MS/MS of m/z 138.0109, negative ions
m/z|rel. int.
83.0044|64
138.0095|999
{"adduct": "[M-H]-", "neutral_mass": "139.0182", "formula": "C5H2FN3O", "fragments": "83.0044 C3FN2-", "smiles": "N#Cc1nc(F)c[nH]c1=O", "instrument": "Orbitrap ID-X", "collision_energy": "NCE 45%"}
